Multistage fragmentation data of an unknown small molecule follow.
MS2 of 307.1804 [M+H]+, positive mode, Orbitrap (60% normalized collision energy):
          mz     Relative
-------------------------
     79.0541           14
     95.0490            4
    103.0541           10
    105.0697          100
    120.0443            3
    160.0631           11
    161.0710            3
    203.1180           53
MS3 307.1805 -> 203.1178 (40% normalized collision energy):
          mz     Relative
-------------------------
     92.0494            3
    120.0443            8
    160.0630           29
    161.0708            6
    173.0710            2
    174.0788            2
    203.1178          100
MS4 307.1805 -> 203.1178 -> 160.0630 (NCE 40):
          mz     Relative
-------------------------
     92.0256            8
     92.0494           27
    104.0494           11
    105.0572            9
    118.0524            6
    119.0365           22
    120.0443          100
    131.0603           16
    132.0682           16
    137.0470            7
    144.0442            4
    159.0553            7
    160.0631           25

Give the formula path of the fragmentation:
C20H23N2O+ -(C8H8)-> C12H15N2O+ -(C3H7)-> C9H8N2O+
FORMULA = C20H22N2O
SMILES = CCCCc1nc2ccccc2c(=O)n1CCc1ccccc1
NAME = 2-butyl-3-(2-phenylethyl)-4(3H)-quinazolinone
